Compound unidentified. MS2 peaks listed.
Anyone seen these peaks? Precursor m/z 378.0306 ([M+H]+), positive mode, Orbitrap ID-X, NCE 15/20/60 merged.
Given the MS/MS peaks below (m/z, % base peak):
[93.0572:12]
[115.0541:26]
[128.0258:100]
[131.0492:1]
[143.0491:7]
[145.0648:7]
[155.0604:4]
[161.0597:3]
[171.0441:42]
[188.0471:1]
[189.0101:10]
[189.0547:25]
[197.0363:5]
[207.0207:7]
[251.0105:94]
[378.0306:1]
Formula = C17H13ClNO5P
Smiles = O=C(Nc1ccc(Cl)cc1)c1cc2ccccc2cc1OP(=O)(O)O
Name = Naphthol AS-E phosphate
